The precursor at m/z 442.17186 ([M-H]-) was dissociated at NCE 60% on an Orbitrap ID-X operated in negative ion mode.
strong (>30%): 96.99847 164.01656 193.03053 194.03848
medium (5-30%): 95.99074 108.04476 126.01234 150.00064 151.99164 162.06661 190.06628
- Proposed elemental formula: C22H26FN5O2S
- Give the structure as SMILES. c1cc(SCCCC(=O)N2CCN(c3ccccc3F)CC2)nnc1NC(=O)C1CC1
